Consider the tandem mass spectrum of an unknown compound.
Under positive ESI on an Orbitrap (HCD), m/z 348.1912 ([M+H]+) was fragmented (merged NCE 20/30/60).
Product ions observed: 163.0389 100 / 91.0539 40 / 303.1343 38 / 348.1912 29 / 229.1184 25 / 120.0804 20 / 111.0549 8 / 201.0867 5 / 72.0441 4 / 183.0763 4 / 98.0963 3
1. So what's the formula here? C18H25N3O4
2. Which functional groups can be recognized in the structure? amide; urea; benzene ring; piperidine
3. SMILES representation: CN(C)C(=O)N1CCC(CNC(=O)c2cccc3c2OCCO3)CC1
